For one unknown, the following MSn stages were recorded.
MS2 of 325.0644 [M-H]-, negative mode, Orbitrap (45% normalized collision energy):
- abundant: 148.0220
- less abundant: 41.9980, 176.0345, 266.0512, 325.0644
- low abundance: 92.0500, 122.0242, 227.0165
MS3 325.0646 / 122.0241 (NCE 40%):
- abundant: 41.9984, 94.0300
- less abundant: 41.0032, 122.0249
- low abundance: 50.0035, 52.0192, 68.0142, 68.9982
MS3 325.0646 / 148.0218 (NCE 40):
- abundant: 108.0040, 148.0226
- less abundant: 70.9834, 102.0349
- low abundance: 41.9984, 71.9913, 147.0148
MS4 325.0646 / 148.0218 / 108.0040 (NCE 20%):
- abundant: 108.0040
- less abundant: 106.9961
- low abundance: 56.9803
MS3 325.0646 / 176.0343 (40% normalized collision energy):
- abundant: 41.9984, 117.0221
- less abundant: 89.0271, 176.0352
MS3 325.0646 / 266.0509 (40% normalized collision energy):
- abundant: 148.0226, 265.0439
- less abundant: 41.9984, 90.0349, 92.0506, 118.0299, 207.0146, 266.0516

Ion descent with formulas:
C17H13N2O3S-, minus C9H7NO3 gives C8H6NS-, minus C2H2N gives C6H4S-
C17H13N2O3S-, minus C8H7NS gives C9H6NO3-
C17H13N2O3S-, minus C2H3O2 gives C15H10N2OS-
Formula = C17H14N2O3S
Smiles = c12ccc(C(=O)Nc3ccc(C(=O)OC)cc3)cc1sc(C)n2
